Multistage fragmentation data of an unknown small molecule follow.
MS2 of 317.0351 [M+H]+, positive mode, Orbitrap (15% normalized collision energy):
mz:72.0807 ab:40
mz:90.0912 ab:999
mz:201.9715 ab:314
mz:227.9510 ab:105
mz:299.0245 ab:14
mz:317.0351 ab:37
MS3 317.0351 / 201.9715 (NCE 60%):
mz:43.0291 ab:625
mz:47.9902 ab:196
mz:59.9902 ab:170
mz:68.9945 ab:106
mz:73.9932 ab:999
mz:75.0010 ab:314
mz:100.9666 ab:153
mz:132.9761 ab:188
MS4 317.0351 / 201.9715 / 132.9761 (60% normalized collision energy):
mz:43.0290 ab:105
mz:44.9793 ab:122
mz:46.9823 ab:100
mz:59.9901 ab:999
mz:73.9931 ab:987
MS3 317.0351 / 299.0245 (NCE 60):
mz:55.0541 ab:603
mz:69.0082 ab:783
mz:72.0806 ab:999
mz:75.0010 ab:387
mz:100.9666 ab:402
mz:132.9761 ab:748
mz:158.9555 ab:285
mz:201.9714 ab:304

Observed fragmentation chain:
C8H12F3N4O2S2+, minus C5H9NO2 gives C3H3F3N3S2+, minus CF3 gives C2H3N3S2+
C8H12F3N4O2S2+, minus H2O gives C8H10F3N4OS2+
formula: C8H11F3N4O2S2
smiles: CC(CO)CNC(=O)Nc1nnc(SC(F)(F)F)s1
